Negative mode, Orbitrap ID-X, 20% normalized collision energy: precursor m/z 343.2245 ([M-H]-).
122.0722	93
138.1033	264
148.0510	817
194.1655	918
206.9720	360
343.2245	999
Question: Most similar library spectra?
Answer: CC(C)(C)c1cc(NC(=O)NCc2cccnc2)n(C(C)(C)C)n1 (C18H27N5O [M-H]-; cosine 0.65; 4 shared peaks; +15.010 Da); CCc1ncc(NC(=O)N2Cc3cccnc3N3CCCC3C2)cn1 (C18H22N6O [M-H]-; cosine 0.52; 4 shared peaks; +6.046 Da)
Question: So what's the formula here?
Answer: C18H28N6O
Question: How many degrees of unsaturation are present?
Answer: 8
Question: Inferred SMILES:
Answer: Cc1nccc(CNC(=O)Nc2cc(C(C)(C)C)nn2C(C)(C)C)n1
